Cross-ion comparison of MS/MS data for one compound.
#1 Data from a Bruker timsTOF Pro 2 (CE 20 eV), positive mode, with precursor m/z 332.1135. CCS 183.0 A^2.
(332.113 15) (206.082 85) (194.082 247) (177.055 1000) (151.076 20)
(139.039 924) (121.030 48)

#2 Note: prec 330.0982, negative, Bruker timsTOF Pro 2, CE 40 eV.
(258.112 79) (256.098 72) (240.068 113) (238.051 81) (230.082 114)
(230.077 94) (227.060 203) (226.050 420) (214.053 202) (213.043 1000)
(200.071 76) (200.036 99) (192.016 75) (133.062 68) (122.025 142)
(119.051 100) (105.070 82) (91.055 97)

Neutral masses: 331.1062 from 332.1135 as [M+H]+; 331.1055 from 330.0982 as [M-H]-.
From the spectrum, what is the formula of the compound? C17H17NO6. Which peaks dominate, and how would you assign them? from the [M-H]- precursor, 240.068 C14H10NO3-; 214.053 C12H8NO3-; 213.043 C12H7NO3-; 122.025 C6H4NO2-; 119.051 C8H7O-. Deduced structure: c1c(C(=O)NCc2cc(C(=O)O)c(C)o2)ccc2c1OCCCO2.
